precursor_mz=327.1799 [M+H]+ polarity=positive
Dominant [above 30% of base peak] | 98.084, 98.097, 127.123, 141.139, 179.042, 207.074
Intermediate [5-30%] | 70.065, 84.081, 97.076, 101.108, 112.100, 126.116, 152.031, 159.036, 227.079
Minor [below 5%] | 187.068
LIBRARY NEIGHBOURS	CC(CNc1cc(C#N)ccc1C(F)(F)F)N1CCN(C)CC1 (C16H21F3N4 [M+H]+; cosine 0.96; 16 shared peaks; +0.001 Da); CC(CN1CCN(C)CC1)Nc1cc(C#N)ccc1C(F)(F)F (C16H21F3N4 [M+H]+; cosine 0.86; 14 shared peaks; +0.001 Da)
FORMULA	C16H21F3N4
FRAGMENTS	207.074 C11H9F2N2+, 179.042 C9H5F2N2+, 141.139 C8H17N2+, 127.123 C7H15N2+, 101.108 C5H13N2+, 98.097 C6H12N+, 98.084 C5H10N2+, 70.065 C4H8N+
SMILES	CC(CNc1ccc(C(F)(F)F)c(C#N)c1)N1CCN(C)CC1
INSTRUMENT	Bruker timsTOF Pro 2
COLLISION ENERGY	40 eV
CCS	173.4
